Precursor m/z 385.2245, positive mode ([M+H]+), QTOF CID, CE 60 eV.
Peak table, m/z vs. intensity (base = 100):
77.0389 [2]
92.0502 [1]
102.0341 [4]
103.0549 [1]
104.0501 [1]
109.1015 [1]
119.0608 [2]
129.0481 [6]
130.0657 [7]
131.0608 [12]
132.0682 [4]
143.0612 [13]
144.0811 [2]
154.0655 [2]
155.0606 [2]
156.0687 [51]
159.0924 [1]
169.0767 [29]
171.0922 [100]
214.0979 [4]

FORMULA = C21H28N4O3
SMILES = CC(NC(=O)NCc1nc2ccccc2n1C1CC1)C1CC(C(=O)O)C1(C)C
